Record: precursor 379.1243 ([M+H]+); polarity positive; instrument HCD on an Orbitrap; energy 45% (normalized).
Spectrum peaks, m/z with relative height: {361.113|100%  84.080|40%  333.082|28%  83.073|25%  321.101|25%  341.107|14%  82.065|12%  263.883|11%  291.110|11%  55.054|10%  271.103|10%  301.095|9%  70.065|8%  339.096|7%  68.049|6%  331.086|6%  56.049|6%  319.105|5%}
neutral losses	H2O (water) to 361.113
formula	C17H16F6N2O
class	Organoheterocyclic compounds > Quinolines and derivatives > 4-quinolinemethanols
groups	alcohol; secondary amine; benzene ring; pyridine; piperidine; trifluoromethyl
smiles	OC(c1cc(C(F)(F)F)nc2c(C(F)(F)F)cccc12)C1CCCCN1
name	mefloquine
